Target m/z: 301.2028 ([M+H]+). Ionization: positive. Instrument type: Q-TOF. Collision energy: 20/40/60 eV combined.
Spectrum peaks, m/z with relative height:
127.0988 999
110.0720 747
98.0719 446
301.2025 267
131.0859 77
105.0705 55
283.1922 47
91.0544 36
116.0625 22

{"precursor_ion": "C17H25N4O+", "diagnostic_ions": "91.0544 = benzyl/tropylium", "formula": "C17H24N4O", "groups": "amide, benzene ring", "smiles": "Cc1ccc(CCCCC(=O)NCCc2nncn2C)cc1"}
